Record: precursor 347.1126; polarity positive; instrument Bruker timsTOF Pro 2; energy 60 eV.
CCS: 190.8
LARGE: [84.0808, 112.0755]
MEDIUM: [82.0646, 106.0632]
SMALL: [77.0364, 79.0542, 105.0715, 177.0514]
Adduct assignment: [M+Na]+
Chemical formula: C16H21ClN2O3
Structure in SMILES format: CC(C)Oc1ccc(NC(=O)C2CCCC(=O)N2C)c(Cl)c1
